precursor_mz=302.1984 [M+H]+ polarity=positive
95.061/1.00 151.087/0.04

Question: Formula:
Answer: C16H23N5O
Question: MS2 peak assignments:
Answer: 151.087 C8H11N2O+, 95.061 C5H7N2+
Question: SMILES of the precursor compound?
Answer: c1cnc(COC)nc1C1CCCN(Cc2ccnn2C)C1
Question: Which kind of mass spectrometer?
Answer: Bruker timsTOF Pro 2
Question: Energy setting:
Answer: 40 eV
Question: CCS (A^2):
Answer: 167.1
